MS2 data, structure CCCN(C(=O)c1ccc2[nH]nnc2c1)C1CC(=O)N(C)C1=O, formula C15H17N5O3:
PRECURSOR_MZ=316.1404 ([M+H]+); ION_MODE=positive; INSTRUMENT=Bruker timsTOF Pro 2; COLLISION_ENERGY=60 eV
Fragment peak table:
mass_to_charge 84.0445 y 63 ion C4H6NO+; mass_to_charge 90.0344 y 999; mass_to_charge 92.0493 y 56 ion C6H6N+; mass_to_charge 112.0397 y 175 ion C5H6NO2+; mass_to_charge 118.0291 y 583; mass_to_charge 119.0483 y 273; mass_to_charge 146.0355 y 30 ion C7H4N3O+; mass_to_charge 175.0622 y 25 ion C8H7N4O+.
